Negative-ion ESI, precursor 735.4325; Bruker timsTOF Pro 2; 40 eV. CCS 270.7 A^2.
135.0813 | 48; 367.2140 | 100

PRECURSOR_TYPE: [2M-H]-
exact_mass_neutral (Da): 368.2212
Neutral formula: C21H28N4O2
Formula, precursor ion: C42H55N8O4-
Annotated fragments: 367.2140 C21H27N4O2-; 135.0813 C9H11O-
Contained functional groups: amide, benzene ring, piperidine
Tentative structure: Cc1cc(C)c(OCC(=O)N2CCCC(c3n[nH]c(C4CC4)n3)C2)c(C)c1
Any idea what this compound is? 1-[3-(5-cyclopropyl-1H-1,2,4-triazol-3-yl)piperidin-1-yl]-2-(2,4,6-trimethylphenoxy)ethan-1-one
